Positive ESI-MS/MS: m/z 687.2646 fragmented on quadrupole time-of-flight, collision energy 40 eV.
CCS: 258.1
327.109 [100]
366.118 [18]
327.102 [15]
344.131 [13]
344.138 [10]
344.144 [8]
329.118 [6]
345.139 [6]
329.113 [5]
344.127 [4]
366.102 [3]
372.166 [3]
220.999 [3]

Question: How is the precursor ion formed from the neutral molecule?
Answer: [2M+H]+
Question: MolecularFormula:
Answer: C16H17N5O4
Question: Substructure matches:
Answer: carboxylic acid; amide; pyrrolidine; pyrazole; pyrimidine
Question: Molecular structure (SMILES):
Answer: NC(=O)c1cnn2c(C(=O)N3CC4CCCC4(C(=O)O)C3)ccnc12
